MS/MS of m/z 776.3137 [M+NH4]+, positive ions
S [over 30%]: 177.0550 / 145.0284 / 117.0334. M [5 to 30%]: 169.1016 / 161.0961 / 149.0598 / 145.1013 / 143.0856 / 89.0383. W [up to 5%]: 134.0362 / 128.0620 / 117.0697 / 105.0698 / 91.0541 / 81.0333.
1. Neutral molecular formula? C38H46O16
2. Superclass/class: Carbohydrates and carbohydrate conjugates
3. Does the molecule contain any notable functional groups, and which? ester; lactone; alcohol; methoxy; glycoside; benzene ring; furan
4. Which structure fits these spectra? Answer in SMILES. COc1cc(C=CC(=O)OC2CC(OC(C)=O)C(OC(C)=O)C3C2CCC2C(=O)OC(c4ccoc4)CC23C)ccc1OC1OC(CO)C(O)C(O)C1O
5. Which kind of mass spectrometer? Orbitrap ID-X
6. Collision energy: NCE 60
